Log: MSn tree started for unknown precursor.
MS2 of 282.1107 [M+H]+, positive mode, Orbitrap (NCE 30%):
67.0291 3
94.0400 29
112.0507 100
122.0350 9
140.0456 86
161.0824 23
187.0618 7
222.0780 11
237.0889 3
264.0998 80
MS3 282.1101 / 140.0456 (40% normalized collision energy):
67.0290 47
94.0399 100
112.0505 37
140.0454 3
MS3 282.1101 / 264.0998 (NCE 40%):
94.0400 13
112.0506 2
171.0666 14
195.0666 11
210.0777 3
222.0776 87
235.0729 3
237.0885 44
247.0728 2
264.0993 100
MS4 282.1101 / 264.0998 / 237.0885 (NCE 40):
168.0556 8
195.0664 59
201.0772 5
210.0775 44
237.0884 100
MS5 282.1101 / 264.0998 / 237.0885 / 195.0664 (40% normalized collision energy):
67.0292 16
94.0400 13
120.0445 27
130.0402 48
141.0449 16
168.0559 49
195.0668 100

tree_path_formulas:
C13H12N7O+, minus H2O gives C13H10N7+, minus CHN gives C12H9N6+, minus CH2N2 gives C11H7N4+
formula	C13H11N7O
smiles	Nc1nccnc1C(=O)Nc1ccccc1-c1ncn[nH]1
